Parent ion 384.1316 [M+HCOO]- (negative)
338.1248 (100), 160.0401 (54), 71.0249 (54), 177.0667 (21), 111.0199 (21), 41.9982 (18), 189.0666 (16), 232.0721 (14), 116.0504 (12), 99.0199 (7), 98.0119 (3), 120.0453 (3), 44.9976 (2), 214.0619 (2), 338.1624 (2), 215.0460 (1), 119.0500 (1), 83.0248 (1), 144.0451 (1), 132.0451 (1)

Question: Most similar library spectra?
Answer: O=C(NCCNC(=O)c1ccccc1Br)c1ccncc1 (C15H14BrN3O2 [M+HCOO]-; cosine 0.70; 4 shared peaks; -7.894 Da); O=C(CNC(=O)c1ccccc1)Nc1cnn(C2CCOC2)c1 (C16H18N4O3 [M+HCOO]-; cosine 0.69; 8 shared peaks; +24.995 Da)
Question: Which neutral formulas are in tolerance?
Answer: C17H17N5O3 (+0.8 ppm), C13H22FNO8 (+1.3 ppm), C14H21ClF3N3O (+2.6 ppm), C12H18ClN9O (+3.3 ppm), C11H18N9O2P (+3.8 ppm); 24 CHNOPSFCl formulas within 5 ppm
Question: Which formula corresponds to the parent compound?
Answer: C17H17N5O3
Question: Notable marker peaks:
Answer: 41.9982 = cyanate
Question: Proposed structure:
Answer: c1ccn(C)c1-c1noc(CNC(=O)CNC(=O)c2ccccc2)n1
Question: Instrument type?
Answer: Orbitrap ID-X, MSn scans merged into one pseudo-MS2
Question: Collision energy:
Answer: merged NCE 15/20/40/60
